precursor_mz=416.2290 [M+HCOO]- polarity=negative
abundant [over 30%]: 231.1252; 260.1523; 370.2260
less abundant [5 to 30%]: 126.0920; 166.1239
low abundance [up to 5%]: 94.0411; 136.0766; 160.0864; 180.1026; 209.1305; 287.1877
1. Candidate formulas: C13H34FN7S2 (+1.8 ppm), C20H29N5O2 (-3.6 ppm), C20H34FNO2S (+3.7 ppm), C17H30FN5O3 (-6.7 ppm); 29 CHNOPSFCl formulas within 10 ppm
2. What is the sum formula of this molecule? C20H29N5O2
3. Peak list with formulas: 370.2260 C20H28N5O2-, 260.1523 C13H18N5O-, 231.1252 C12H15N4O-, 166.1239 C10H16NO-, 126.0920 C7H12NO-
4. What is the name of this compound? 1-cyclohexanecarbonyl-N-[1-(pyridazin-3-yl)piperidin-3-yl]azetidine-3-carboxamide
5. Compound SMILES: O=C(NC1CCCN(c2cccnn2)C1)C1CN(C(=O)C2CCCCC2)C1
6. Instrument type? Bruker timsTOF Pro 2
7. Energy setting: 40 eV
8. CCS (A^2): 212.4
